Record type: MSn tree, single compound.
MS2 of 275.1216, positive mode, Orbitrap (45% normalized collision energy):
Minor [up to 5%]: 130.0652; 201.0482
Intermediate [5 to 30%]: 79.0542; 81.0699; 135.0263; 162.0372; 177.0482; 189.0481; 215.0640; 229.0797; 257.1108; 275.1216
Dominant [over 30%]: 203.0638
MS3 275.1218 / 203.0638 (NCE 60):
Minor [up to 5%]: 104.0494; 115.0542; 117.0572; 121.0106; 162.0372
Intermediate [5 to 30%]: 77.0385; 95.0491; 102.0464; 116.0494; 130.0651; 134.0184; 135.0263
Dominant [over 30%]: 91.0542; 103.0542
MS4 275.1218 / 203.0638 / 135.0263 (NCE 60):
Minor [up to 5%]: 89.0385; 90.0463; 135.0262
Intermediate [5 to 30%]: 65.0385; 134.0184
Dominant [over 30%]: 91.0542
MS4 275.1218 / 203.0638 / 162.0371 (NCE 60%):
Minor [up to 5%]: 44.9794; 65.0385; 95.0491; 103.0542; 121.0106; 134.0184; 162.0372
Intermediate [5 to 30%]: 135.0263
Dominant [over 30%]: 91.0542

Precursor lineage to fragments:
C15H19N2OS+, minus C4H8O gives C11H11N2S+, minus C2H3N gives C9H8NS+
Which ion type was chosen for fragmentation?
[M+H]+
Formula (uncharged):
C15H18N2OS
Elucidated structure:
OC1CCCN(c2ncc(-c3ccccc3)s2)CC1
